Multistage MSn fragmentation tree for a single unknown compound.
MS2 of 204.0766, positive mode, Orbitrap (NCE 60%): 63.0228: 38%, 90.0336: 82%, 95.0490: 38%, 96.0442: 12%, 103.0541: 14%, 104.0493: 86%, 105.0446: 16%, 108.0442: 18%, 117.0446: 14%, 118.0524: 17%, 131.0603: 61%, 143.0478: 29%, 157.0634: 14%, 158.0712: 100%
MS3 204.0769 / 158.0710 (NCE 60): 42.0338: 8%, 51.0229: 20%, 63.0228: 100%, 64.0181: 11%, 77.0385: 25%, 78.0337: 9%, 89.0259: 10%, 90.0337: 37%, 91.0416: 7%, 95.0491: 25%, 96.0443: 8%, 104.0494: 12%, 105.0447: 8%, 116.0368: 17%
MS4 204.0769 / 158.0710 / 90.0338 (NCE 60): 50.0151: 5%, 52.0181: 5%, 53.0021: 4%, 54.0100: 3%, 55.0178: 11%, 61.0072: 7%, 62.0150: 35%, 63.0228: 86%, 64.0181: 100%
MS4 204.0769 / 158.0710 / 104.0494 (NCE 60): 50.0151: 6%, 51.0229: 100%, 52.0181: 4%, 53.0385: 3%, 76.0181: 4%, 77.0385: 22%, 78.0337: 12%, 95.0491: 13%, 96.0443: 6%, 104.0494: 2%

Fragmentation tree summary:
C10H10N3O2+, minus CH2O2 gives C9H8N3+, minus C3H4N2 gives C6H4N+
C10H10N3O2+, minus CH2O2 gives C9H8N3+, minus C2H2N2 gives C7H6N+
Which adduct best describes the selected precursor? [M+H]+
Give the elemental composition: C10H9N3O2
Molecular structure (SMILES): Cn1cc(-c2ccc(C(=O)O)nc2)cn1
